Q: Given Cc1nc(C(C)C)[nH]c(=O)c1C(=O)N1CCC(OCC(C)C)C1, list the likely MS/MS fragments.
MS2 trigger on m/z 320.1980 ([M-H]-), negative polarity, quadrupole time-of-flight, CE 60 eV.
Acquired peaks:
**30-100%** 122.0851 [C7H10N2-],150.0793 [C8H10N2O-],151.0880 [C8H11N2O-]
**5-30%** 71.0509 [C4H7O-],79.0312 [C4H3N2-],122.0492,135.0552 [C7H7N2O-],149.0717 [C8H9N2O-],177.0668 [C9H9N2O2-],246.1255 [C13H16N3O2-]
**0-5%** 161.0379
Ion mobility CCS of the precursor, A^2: 186.9
